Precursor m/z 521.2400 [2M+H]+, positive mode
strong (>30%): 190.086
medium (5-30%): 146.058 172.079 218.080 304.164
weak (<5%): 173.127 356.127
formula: C14H16N2O3
fragments: 218.080 C12H12NO3+
smiles: Cc1cc(C)c2oc(N3CCC(C(=O)O)C3)nc2c1
instrument: Bruker timsTOF Pro 2
collision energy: stepped 20/40/60 eV
ccs: 209.2
